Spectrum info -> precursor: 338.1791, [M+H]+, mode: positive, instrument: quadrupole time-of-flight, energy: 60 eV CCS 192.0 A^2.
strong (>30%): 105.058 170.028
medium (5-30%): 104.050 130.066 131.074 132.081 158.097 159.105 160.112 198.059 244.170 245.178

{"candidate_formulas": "C18H27NO3S (+2.0 ppm), C14H26F2N3O2P (-3.7 ppm), C15H26ClF2N3O (-4.2 ppm), C16H26F3NOS (+9.2 ppm), C15H23N5O4 (-9.4 ppm); 31 CHNOPSFCl formulas within 10 ppm", "formula": "C18H27NO3S", "fragments": "245.178 C16H23NO+; 198.059 C9H12NO2S+; 170.028 C7H8NO2S+; 105.058 C7H7N+; 104.050 C7H6N+", "smiles": "CCS(=O)(=O)c1ccc(N2CCC(C3CCOCC3)CC2)cc1"}
